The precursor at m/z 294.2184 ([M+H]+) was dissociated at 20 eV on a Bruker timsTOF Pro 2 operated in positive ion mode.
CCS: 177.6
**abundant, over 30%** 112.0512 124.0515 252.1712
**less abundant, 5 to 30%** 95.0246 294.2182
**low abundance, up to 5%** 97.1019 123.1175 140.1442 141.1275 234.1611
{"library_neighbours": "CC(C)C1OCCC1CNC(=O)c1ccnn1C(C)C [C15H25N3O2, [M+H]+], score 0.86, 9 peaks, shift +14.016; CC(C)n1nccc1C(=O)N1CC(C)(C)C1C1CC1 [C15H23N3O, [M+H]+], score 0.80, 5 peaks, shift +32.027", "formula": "C16H27N3O2", "rdbe": "5", "smiles": "CC(C)n1nccc1C(=O)NCC1CCOC1C(C)(C)C"}
